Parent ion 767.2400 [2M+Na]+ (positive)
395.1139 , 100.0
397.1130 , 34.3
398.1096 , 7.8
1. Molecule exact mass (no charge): 372.1241
2. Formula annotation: C20H21ClN2O3
3. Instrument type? Bruker timsTOF Pro 2
4. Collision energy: 20 eV
5. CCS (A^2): 272.6
